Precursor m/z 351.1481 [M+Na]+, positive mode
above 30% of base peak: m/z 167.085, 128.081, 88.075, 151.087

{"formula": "C19H21FN2O2", "smiles": "CC(NC(=O)C(c1ccccc1)c1ccccc1)C(=O)NCCF", "instrument": "Orbitrap ID-X", "collision_energy": "NCE 30"}
